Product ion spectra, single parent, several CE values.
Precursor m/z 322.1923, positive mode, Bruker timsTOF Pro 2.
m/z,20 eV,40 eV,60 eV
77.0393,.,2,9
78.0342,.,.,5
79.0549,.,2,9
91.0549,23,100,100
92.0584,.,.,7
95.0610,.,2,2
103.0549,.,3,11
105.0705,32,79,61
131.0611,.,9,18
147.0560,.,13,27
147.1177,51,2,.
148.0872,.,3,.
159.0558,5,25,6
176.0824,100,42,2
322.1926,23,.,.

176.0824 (C9H10N3O+) dominates at low energy and 91.0549 (C7H7+) at high energy.
Q: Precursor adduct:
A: [M+H]+
Q: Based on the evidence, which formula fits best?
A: C20H23N3O
Q: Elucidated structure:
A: CC(C)(C)C(NCc1cc(=O)n2ccccc2n1)c1ccccc1
